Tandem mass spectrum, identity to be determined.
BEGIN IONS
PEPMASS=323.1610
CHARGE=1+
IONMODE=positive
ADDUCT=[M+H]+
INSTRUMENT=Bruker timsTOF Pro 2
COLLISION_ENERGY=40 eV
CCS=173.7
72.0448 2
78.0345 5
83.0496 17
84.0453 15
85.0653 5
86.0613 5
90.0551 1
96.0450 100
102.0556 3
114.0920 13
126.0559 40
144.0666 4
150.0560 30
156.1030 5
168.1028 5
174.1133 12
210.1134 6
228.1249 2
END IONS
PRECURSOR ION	C16H23N2O5+
FORMULA	C16H22N2O5
SMILES	O=C(O)CCN(C(=O)CCn1ccccc1=O)C1CCOCC1
